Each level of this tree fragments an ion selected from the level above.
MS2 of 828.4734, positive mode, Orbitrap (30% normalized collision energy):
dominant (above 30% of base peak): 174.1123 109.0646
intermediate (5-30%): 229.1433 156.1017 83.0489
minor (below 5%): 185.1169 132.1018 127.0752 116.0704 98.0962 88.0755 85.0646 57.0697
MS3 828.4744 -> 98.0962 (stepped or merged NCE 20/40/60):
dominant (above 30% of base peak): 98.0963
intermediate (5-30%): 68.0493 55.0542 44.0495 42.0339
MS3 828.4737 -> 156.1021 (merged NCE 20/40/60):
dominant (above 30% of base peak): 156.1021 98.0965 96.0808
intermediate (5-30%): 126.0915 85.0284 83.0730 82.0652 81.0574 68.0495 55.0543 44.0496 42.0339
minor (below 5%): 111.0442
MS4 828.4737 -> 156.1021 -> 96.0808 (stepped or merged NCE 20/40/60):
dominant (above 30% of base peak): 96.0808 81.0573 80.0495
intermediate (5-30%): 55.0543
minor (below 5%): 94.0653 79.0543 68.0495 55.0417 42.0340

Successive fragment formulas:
C42H70NO15+ -(C36H58O15)-> C6H12N+
C42H70NO15+ -(C34H56O13)-> C8H14NO2+ -(C2H4O2)-> C6H10N+
Q: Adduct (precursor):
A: [M+H]+
Q: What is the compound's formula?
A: C42H69NO15
Q: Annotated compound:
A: josamycin
Q: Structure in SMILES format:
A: COC1C(OC(C)=O)CC(=O)OC(C)CC=CC=CC(O)C(C)CC(CC=O)C1OC1OC(C)C(OC2CC(C)(O)C(OC(=O)CC(C)C)C(C)O2)C(N(C)C)C1O
